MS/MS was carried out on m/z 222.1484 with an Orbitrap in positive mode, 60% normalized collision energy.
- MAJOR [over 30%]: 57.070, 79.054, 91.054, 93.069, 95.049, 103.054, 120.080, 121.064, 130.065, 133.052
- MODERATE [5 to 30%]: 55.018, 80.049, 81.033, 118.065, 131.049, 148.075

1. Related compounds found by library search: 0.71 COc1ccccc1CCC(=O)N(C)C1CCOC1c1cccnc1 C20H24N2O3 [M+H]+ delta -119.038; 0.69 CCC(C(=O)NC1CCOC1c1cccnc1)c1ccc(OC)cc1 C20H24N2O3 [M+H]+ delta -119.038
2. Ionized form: [M+H-H2O]+
3. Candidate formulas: C11H23F2NS (-1.0 ppm), C8H22ClN5O (+1.7 ppm), C13H21NO3 (-1.9 ppm), C7H22N5O2P (+2.4 ppm); 6 CHNOPSFCl formulas within 5 ppm
4. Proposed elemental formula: C13H21NO3
5. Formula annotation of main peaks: 133.052 C8H7NO+, 130.065 C9H8N+, 121.064 C8H9O+, 91.054 C7H7+, 57.070 C4H9+
6. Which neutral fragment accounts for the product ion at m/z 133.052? C5H13O
7. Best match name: Salbutamol
8. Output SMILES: CC(C)(C)NCC(O)c1ccc(O)c(CO)c1
